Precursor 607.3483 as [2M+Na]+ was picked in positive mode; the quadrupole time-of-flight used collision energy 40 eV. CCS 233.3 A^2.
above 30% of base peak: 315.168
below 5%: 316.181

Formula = C16H24N2O3
